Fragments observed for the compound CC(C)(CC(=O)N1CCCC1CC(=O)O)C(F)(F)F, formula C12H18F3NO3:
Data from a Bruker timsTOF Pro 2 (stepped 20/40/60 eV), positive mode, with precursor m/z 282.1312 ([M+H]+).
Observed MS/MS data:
70.0653	100	C4H8N+
222.1104	65	C10H15F3NO+
264.1210	64	C12H17F3NO2+
130.0868	37	C6H12NO2+
282.1316	26	C12H19F3NO3+
85.0448	24	C5H6F+
153.0525	10	C6H8F3O+
105.0516	7	C5H7F2+
77.0198	6	C3H3F2+
112.0763	2	C6H10NO+
Collision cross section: 154.0
